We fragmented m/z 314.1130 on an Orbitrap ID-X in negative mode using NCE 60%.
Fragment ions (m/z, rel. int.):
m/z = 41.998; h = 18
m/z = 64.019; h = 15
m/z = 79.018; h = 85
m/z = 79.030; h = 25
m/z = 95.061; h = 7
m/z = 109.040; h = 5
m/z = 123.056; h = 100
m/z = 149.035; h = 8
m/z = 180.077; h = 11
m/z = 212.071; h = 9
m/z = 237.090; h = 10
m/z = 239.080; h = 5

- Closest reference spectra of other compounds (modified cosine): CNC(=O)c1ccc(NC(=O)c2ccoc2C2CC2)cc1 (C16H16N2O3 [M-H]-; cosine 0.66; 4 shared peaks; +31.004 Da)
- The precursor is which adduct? [M-H]-
- Top-ranked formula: C16H17N3O4
- Does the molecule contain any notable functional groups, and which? carboxylic acid; amide; benzene ring
- Inferred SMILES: Cc1n[nH]c(=O)c(C(=O)N(C)Cc2ccc(C(=O)O)cc2)c1C
